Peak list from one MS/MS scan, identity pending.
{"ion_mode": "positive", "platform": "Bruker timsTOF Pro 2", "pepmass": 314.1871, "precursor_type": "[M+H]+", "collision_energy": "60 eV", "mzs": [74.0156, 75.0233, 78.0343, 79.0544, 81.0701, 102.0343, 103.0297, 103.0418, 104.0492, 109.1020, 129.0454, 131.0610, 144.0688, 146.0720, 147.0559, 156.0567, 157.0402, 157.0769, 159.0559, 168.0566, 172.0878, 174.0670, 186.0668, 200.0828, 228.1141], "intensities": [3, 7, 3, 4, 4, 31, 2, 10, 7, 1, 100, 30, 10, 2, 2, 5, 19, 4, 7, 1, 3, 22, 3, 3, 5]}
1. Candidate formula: C18H23N3O2
2. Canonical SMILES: COC1CCC(CCNC(=O)c2ccnc3ccncc23)CC1
3. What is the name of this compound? N-[2-(4-methoxycyclohexyl)ethyl]-1,6-naphthyridine-4-carboxamide
